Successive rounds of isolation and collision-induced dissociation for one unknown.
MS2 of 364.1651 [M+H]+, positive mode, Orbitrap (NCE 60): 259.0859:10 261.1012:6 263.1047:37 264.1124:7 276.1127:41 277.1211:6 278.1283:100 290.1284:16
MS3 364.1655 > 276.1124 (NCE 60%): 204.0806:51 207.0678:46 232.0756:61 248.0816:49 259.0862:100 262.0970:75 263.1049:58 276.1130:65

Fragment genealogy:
C21H22N3O3+ -(C4H8O2)-> C17H14N3O+
formula	C21H21N3O3
class	Quinolines and derivatives / Quinoline carboxylic acids
smiles	CNc1ncc(-c2ccc3c(=O)c(C(=O)O)cn(C4CC4)c3c2C)cc1C
name	Ozenoxacin
